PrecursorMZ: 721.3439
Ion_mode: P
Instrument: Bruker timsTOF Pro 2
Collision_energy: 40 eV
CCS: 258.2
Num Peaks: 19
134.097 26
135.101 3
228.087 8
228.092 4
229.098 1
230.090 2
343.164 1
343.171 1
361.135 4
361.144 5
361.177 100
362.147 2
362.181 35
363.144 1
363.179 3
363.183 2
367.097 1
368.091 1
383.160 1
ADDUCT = [2M+H]+
FORMULA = C19H24N2O5
GROUPS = carboxylic acid, amide, lactam, benzene ring, morpholine
SMILES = O=C(O)CC1CN(C(=O)C2CC(=O)N(CCc3ccccc3)C2)CCO1
